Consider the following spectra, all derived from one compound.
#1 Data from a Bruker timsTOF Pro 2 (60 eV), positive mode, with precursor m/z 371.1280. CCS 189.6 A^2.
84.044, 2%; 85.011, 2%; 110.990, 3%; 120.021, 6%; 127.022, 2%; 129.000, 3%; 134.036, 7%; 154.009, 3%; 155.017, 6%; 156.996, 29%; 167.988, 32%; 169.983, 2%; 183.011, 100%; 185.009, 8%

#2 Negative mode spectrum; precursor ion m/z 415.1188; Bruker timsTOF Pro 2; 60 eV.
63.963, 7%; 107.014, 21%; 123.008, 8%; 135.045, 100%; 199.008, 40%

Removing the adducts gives 370.1207 from 371.1280 as [M+H]+; 370.1206 from 415.1188 as [M+HCOO]-.
formula: C16H22N2O6S
fragments: from the [M+HCOO]- precursor, 199.008 C8H7O4S-, 135.045 C8H7O2-, 107.014 C6H3O2-, 63.963 O2S-
smiles: C1COc2ccc(S(=O)(=O)CCC(=O)NCC(=O)NC(C)C)cc2O1
